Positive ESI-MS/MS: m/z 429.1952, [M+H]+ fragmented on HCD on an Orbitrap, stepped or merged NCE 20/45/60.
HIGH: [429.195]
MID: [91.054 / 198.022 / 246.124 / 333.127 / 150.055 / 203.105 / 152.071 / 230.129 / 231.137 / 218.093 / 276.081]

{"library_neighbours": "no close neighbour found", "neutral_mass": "428.1882", "formula": "C22H28N4O3S", "fragments": "230.129 C13H16N3O+, 91.054 C7H7+", "diagnostic_ions": "91.054 = benzyl/tropylium", "smiles": "CCN(Cc1ccccc1)S(=O)(=O)c1c(C)c(-c2nnc(C3CCC3)o2)n(C)c1C"}
